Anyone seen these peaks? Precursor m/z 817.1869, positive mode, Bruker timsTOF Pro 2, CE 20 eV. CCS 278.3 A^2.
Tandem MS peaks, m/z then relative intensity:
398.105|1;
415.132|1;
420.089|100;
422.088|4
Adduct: [2M+Na]+
Formula: C21H19NO5S
Precursor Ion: C42H38N2NaO10S2+
